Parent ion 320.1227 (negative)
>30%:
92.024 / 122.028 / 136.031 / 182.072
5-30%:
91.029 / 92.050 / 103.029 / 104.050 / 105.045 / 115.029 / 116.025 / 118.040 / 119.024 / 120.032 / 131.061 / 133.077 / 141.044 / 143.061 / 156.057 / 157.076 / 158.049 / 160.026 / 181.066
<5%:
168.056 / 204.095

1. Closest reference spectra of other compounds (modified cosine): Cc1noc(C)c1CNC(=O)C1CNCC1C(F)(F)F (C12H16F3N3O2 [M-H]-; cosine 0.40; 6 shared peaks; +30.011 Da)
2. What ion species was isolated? [M-H]-
3. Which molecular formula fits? C13H18F3N3O3
4. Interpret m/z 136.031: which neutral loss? C7H14F2O3
5. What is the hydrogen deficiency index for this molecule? 5
6. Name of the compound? 2-(methoxymethyl)-1-{[1-(2,2,2-trifluoroethyl)-1H-imidazol-2-yl]methyl}pyrrolidine-2-carboxylic acid
7. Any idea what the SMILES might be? COCC1(C(=O)O)CCCN1Cc1nccn1CC(F)(F)F
8. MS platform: Bruker timsTOF Pro 2
9. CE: 60 eV
10. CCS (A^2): 165.7
